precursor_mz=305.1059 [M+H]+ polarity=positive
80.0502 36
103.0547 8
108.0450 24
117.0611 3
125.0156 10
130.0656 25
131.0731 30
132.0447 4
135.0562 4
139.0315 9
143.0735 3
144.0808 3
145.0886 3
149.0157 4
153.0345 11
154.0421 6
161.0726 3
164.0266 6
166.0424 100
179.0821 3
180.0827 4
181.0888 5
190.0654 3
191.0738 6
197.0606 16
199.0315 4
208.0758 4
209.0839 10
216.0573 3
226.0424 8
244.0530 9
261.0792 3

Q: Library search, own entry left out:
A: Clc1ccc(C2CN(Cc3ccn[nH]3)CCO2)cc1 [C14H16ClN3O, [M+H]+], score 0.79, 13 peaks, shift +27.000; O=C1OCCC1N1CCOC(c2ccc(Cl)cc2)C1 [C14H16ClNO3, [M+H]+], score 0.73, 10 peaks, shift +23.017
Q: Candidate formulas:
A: C12H18FN2O4P (-0.7 ppm), C16H17ClN2O2 (+2.5 ppm), C8H21ClN4O4S (+4.7 ppm), C14H21FO2S2 (+6.3 ppm), C9H13F5N4O2 (+9.1 ppm); 52 CHNOPSFCl formulas within 10 ppm
Q: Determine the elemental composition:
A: C16H17ClN2O2
Q: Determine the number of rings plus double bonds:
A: 9
Q: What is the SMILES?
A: O=c1cc(CN2CCOC(c3ccc(Cl)cc3)C2)cc[nH]1
Q: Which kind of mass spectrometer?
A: Bruker timsTOF Pro 2
Q: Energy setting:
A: 40 eV
Q: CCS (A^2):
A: 176.2
